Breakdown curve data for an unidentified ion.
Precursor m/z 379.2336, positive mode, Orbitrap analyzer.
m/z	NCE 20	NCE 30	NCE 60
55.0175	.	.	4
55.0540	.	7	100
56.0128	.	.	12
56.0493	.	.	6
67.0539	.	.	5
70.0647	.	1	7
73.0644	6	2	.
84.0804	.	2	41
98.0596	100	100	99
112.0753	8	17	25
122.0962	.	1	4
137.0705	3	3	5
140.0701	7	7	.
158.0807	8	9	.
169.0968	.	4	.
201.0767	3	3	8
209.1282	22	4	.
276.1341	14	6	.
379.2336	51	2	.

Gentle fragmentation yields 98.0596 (C5H8NO+) as the main ion, while stronger fragmentation makes 55.0540 (C4H7+) the main ion.
Which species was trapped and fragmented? [M+H]+. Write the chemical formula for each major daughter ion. 276.1341 C14H18N3O3+, 209.1282 C11H17N2O2+, 112.0753 C6H10NO+, 98.0596 C5H8NO+, 84.0804 C5H10N+, 56.0128 C2H2NO+, 55.0540 C4H7+. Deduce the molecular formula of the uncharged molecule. C19H30N4O4. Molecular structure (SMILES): COCC1(c2noc(C3CCN(C(=O)N4CCCC4)CC3)n2)CCOCC1.
